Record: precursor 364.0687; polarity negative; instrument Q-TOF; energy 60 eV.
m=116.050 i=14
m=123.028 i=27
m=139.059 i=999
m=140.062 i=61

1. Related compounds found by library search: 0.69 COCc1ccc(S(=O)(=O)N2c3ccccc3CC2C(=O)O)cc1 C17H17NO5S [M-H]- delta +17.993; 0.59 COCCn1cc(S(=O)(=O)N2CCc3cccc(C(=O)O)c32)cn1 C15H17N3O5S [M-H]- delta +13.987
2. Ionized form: [M-H]-
3. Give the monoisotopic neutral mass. 365.0756
4. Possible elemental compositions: C17H19NO4S2 (+1.2 ppm), C14H15ClF3N3O3 (+1.6 ppm), C11H22Cl2FN3O3S (+4.6 ppm), C16H14F2N3O3P (+5.2 ppm); 122 CHNOPSFCl formulas within 10 ppm
5. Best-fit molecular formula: C17H19NO4S2
6. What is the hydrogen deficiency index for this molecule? 9
7. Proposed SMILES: CC(C)(C)c1ccc(S(=O)(=O)N2c3ccccc3CC2C(=O)O)s1
8. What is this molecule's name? 1-[(5-tert-butylthiophen-2-yl)sulfonyl]-2,3-dihydro-1H-indole-2-carboxylic acid
